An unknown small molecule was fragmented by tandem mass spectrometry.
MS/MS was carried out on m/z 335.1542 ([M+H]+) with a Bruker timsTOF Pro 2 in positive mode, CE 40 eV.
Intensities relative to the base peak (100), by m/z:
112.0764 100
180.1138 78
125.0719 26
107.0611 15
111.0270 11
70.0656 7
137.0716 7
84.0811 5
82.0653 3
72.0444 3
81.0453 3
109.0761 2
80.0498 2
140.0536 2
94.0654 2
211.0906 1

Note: [M+H]+ assumed; M = 335.1542 - 1.0073 = 334.1469 Da.
55 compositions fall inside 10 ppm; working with C16H22N4O2S (+1.7 ppm; RDBE 8).
Reading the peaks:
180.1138 C9H14N3O+, loss of C7H9NOS
125.0719 C6H9N2O+, loss of C10H14N2OS
112.0764 C6H10NO+, loss of C10H13N3OS
111.0270 C6H7S+, loss of C10H16N4O2
107.0611 C6H7N2+, loss of C10H16N2O2S
What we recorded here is 2-{2-[(1H-pyrazol-1-yl)methyl]morpholin-4-yl}-N-[2-(thiophen-2-yl)ethyl]acetamide, with formula C16H22N4O2S and SMILES O=C(CN1CCOC(Cn2cccn2)C1)NCCc1cccs1.
Stereochemistry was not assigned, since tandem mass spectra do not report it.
